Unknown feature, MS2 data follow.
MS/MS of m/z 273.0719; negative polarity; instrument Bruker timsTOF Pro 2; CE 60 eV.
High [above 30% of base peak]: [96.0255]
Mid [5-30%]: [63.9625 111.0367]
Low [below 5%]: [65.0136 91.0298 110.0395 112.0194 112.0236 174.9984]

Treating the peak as [M-H]- leaves a neutral of 273.0719 + 1.0073 = 274.0792 Da.
41 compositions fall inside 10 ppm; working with C11H15FN2O3S (+1.6 ppm; RDBE 5).
Peak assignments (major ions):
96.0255 C5H3FN-, loss of C6H11NO3S
63.9625 O2S-, loss of C11H14FN2O
Putative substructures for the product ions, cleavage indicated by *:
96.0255 *c1cncc(F)c1
The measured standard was 5-fluoro-N-[1-(oxolan-2-yl)ethyl]pyridine-3-sulfonamide (C11H15FN2O3S), SMILES CC(NS(=O)(=O)c1cncc(F)c1)C1CCCO1.
